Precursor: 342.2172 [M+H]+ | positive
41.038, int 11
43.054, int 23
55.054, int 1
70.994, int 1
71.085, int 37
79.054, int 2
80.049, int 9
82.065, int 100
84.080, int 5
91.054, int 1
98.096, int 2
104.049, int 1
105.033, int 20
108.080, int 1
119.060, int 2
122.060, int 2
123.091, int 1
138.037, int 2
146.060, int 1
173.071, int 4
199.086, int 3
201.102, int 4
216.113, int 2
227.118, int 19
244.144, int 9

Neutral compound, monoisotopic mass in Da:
341.2103
Which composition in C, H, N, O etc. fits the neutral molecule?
C20H27N3O2
Assigned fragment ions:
227.118 C14H15N2O+; 105.033 C7H5O+; 82.065 C5H8N+; 71.085 C5H11+; 43.054 C3H7+
Predicted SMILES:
CCC(CC)C(=O)N1CCC(Cc2nnc(-c3ccccc3)o2)CC1
MS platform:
Orbitrap ID-X
Collision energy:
60% (normalized)
